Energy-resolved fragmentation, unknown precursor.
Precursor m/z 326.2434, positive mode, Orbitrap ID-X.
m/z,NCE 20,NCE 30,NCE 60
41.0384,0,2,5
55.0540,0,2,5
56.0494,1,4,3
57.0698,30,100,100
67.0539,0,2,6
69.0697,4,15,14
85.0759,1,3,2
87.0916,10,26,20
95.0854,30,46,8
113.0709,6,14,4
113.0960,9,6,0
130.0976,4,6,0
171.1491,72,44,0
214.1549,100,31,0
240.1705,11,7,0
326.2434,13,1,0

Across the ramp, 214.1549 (C10H20N3O2+) is the base peak at the low end and 57.0698 (C4H9+) at the high end.
Adduct:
[M+H]+
Q: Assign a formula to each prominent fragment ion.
240.1705 C12H22N3O2+; 214.1549 C10H20N3O2+; 171.1491 C9H19N2O+; 113.0709 C5H9N2O+; 95.0854 C7H11+; 87.0916 C4H11N2+; 69.0697 C5H9+; 57.0698 C4H9+
Proposed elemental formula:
C17H31N3O3
SMILES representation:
CC1(C)CC(NC(=O)N2CCN(C(=O)C(C)(C)C)CC2)CCO1
